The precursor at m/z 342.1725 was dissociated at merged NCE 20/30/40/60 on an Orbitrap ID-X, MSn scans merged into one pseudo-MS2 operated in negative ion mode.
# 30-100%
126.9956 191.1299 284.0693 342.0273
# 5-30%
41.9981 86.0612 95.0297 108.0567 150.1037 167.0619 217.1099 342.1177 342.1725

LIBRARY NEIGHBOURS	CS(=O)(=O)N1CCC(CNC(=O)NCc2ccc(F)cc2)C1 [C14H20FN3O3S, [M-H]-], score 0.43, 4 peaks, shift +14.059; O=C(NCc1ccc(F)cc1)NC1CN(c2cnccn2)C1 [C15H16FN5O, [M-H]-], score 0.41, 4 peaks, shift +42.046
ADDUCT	[M-H]-
CANDIDATE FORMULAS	C10H26FN7O3S (-1.2 ppm), C13H25N7O2S (+2.1 ppm), C18H22FN5O (-3.1 ppm), C12H30ClN5O2S (-3.2 ppm), C12H27ClFN5O3 (+3.3 ppm); 18 CHNOPSFCl formulas within 5 ppm
FORMULA	C18H22FN5O
PRECURSOR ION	C18H21FN5O-
FRAGMENTS	217.1099 C11H13N4O-, 191.1299 C10H15N4-, 150.1037 C8H12N3-, 108.0567 C5H6N3-, 95.0297 C6H4F-, 86.0612 C4H8NO-, 41.9981 CNO-
NAME	1-[(3-fluorophenyl)methyl]-3-[1-(6-methylpyridazin-3-yl)piperidin-3-yl]urea
SMILES	Cc1ccc(N2CCCC(NC(=O)NCc3cccc(F)c3)C2)nn1
